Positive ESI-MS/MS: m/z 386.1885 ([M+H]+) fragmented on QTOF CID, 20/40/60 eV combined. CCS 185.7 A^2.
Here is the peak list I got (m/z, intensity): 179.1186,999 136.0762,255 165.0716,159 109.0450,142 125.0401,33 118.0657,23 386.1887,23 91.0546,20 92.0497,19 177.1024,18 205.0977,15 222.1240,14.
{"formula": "C21H24FN3O3", "smiles": "O=C(NC1CCCOc2ccc(F)cc21)N1CCN(c2ccccc2O)CC1"}
